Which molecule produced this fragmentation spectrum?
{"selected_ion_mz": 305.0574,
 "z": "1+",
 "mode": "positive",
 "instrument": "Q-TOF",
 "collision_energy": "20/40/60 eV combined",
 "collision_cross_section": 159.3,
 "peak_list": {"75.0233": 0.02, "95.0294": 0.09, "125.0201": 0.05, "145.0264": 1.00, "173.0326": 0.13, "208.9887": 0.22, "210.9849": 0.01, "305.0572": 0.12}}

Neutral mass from [M+H-CH3OH]+: 305.0574 + 31.0189 = 336.0763 Da.
Entry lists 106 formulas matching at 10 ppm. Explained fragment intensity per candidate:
C12H14F2N2O7 -1.7 ppm, 99%
C15H13FN2O6 +1.7 ppm, 99%
C13H15F3N2O3S +2.4 ppm, 99%
Fragment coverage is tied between C13H15F3N2O3S and C12H14F2N2O7; the assignment is C13H15F3N2O3S (+2.4 ppm, RDBE 6).
Working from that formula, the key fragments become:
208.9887 C7H4F3O2S+, loss of C5H8N2
145.0264 C7H4F3+, loss of C5H8N2O2S
125.0201 C7H3F2+, loss of C5H9FN2O2S
Fragment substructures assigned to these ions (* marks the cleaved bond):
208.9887 *S(=O)(=O)c1ccc(C(F)(F)F)cc1
145.0264 *c1ccc(C(F)(F)F)cc1
Structure: COCCN(CCC#N)S(=O)(=O)c1ccc(C(F)(F)F)cc1 (C13H15F3N2O3S).
